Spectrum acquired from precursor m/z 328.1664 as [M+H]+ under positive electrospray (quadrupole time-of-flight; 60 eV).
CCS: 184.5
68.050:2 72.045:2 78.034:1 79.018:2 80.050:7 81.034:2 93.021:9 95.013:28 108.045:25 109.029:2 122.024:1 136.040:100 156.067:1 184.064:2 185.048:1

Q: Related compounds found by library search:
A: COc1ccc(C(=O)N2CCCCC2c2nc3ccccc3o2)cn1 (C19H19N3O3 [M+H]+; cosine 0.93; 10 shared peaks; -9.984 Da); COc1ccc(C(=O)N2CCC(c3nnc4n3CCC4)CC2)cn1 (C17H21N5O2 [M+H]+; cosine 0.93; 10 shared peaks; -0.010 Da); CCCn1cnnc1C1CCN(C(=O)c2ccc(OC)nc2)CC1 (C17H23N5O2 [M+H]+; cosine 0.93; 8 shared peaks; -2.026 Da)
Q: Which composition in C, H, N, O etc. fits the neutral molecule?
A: C18H21N3O3
Q: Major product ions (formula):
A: 136.040 C7H6NO2+; 108.045 C6H6NO+; 93.021 C5H3NO+; 80.050 C5H6N+
Q: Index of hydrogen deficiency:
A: 10
Q: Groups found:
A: amide; methoxy; benzene ring; pyridine
Q: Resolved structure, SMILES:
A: CCN(CC)C(=O)c1cccc(NC(=O)c2ccc(OC)nc2)c1
